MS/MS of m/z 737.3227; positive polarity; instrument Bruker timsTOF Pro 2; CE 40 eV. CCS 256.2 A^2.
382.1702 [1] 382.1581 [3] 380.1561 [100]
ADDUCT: [2M+Na]+
NEUTRAL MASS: 357.1664
FORMULA: C17H22F3N3O2
RDBE: 7
